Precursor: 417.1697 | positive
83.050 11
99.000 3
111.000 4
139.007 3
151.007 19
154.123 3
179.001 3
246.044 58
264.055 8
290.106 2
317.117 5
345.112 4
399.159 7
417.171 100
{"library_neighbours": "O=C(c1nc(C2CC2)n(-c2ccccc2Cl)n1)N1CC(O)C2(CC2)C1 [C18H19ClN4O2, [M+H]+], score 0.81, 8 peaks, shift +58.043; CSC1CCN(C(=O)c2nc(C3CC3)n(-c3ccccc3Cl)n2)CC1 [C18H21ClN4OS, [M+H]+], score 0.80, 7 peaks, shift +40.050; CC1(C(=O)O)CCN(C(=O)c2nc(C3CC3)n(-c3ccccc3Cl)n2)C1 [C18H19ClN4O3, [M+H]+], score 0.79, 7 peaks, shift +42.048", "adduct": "[M+H]+", "candidate_formulas": "C21H25ClN4O3 (+2.2 ppm), C16H30F2N2O4S2 (+2.2 ppm), C19H21FN6O4 (+3.8 ppm), C27H22F2O2 (+8.7 ppm), C14H27F6N2O3P (-9.4 ppm); 159 CHNOPSFCl formulas within 10 ppm", "formula": "C21H25ClN4O3", "fragments": "399.159 C21H24ClN4O2+; 246.044 C12H9ClN3O+; 83.050 C5H7O+", "groups": "amide; benzene ring; morpholine; aryl chloride", "smiles": "CC1(C)CN(C(=O)c2nc(C3CC3)n(-c3ccccc3Cl)n2)CC2(CCOC2)O1", "name": "9-[1-(2-chlorophenyl)-5-cyclopropyl-1H-1,2,4-triazole-3-carbonyl]-7,7-dimethyl-2,6-dioxa-9-azaspiro[4.5]decane", "instrument": "Bruker timsTOF Pro 2", "collision_energy": "20/40/60 eV combined", "ccs": "198.8"}
